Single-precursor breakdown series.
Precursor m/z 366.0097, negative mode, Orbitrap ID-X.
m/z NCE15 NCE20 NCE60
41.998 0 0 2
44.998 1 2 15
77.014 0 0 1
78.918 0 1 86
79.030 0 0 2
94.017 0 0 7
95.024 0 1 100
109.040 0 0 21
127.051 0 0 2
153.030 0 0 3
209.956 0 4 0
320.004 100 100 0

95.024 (C4H3N2O-) becomes the base peak at high energy, while 320.004 (C13H11BrN3O2-) holds that role at low energy.
Adduct	[M+HCOO]-
Fragments	320.004 C13H11BrN3O2-, 109.040 C5H5N2O-, 95.024 C4H3N2O-, 78.918 Br-
Formula	C13H12BrN3O2
Smiles	COc1ncc(C(=O)NCc2cccc(Br)c2)cn1
Name	N-[(3-BROMOPHENYL)METHYL]-2-METHOXYPYRIMIDINE-5-CARBOXAMIDE
